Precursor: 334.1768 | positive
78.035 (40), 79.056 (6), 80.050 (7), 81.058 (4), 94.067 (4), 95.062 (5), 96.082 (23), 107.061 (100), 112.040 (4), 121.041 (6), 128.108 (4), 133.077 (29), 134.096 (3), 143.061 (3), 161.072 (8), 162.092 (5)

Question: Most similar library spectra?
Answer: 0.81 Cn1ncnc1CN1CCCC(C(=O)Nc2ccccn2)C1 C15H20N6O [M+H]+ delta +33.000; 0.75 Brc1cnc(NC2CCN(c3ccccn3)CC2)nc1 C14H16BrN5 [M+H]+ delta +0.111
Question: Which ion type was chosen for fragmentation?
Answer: [M+H]+
Question: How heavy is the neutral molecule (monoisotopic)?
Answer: 333.1689
Question: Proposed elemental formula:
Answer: C17H23N3O4
Question: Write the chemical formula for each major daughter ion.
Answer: 161.072 C9H9N2O+, 133.077 C8H9N2+, 121.041 C6H5N2O+, 107.061 C6H7N2+, 96.082 C6H10N+, 80.050 C5H6N+, 79.056 C6H7+, 78.035 C5H4N+
Question: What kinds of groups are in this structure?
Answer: amide, lactam, alcohol, methoxy, pyridine, piperidine
Question: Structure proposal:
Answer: COCC1(O)CCN(C(=O)C2CC(=O)N(c3ccccn3)C2)CC1
Question: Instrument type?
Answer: Bruker timsTOF Pro 2
Question: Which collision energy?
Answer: 60 eV
Question: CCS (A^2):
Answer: 183.3
